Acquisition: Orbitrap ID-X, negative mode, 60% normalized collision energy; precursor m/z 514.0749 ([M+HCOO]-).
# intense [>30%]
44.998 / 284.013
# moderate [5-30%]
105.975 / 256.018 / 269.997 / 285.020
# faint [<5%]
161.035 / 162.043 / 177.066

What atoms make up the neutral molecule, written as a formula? C22H19N3O5S2
Product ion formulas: 284.013 C13H6N3O3S-; 256.018 C12H6N3O2S-; 162.043 C8H6N2O2-; 105.975 C5NS-
Deduced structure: COc1cc2ncn(-c3cc(OCc4ccccc4S(C)(=O)=O)c(C#N)s3)c2cc1OC
